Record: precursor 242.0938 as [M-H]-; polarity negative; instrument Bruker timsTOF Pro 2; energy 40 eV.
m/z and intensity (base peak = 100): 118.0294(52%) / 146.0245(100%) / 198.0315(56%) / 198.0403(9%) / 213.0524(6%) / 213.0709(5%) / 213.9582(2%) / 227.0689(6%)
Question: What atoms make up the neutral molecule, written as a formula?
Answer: C13H13N3O2
Question: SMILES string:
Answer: CCNc1oc(-c2ccc(OC)cc2)nc1C#N
